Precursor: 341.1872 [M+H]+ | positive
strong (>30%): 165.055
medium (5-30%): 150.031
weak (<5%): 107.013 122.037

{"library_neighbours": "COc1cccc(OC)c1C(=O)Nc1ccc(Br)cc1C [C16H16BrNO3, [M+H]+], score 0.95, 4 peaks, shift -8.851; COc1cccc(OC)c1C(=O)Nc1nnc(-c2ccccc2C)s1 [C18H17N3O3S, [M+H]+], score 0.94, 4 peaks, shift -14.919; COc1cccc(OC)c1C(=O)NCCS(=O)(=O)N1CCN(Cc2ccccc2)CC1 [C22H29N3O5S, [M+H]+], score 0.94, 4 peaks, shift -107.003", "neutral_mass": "340.1787", "candidate_formulas": "C20H24N2O3 (+3.6 ppm), C20H24F4 (-4.4 ppm), C14H25N6O2P (+6.7 ppm), C10H28N8OS2 (-8.3 ppm); 40 CHNOPSFCl formulas within 10 ppm", "formula": "C20H24N2O3", "fragments": "165.055 C9H9O3+, 150.031 C8H6O3+, 122.037 C7H6O2+", "smiles": "COc1cccc(OC)c1C(=O)N1CCCC(Nc2ccccc2)C1", "instrument": "Bruker timsTOF Pro 2", "collision_energy": "40 eV", "ccs": "179.1"}
